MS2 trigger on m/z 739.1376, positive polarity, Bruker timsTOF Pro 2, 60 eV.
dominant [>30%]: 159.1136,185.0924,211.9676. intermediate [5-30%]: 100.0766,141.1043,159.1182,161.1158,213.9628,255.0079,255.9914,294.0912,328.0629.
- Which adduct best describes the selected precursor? [2M+H]+
- Exact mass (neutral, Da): 369.0647
- Determine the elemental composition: C16H17Cl2N3O3
- Give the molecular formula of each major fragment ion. 211.9676 C9H4Cl2NO+; 185.0924 C8H13N2O3+; 159.1136 C7H15N2O2+; 100.0766 C5H10NO+
- Signature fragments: 100.0766 = methylene-morpholinium
- Connectivity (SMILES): CC(=O)NCC1CN(C(=O)c2[nH]c3ccc(Cl)cc3c2Cl)CCO1
